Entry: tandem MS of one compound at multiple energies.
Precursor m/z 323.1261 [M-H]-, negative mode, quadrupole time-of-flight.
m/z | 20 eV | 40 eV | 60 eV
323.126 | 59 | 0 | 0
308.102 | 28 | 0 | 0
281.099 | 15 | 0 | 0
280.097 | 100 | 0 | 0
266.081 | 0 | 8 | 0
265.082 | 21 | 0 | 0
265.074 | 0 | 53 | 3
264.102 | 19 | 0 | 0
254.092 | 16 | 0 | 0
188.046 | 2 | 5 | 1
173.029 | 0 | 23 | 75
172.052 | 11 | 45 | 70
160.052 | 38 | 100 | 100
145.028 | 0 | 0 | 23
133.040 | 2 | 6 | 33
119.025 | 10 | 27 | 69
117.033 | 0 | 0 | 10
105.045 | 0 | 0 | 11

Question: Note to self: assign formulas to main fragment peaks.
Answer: 308.102 C15H12N6O2-; 265.082 C13H9N6O-; 172.052 C9H6N3O-; 160.052 C8H6N3O-; 133.040 C7H5N2O-; 119.025 C6H3N2O-; 105.045 C6H5N2-
Question: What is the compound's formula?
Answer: C16H16N6O2
Question: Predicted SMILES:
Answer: COc1ccc(NC(=O)c2ccc(C)nc2)cc1-n1nnnc1C
